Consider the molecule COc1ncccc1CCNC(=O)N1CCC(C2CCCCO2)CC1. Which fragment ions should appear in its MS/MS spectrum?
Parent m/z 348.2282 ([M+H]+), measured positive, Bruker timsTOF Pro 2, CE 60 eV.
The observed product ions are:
strong (>30%): 170.1543 136.0761 120.0447 104.0497 82.0659 81.0708 79.0550 77.0392
CCS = 176.7
